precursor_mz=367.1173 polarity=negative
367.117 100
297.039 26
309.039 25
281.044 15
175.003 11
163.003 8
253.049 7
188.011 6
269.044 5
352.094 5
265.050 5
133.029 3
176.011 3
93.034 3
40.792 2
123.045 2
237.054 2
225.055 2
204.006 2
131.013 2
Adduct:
[M-H]-
Which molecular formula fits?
C21H20O6
Superclass/class:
Flavones
Metabolite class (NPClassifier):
Shikimates and Phenylpropanoids / Flavonoids / Flavonols
Any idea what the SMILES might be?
COc1ccc(-c2oc3c(CC=C(C)C)c(O)cc(O)c3c(=O)c2O)cc1
Annotated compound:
Icaritin
Instrument:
Orbitrap ID-X
CE:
merged NCE 20/45/60
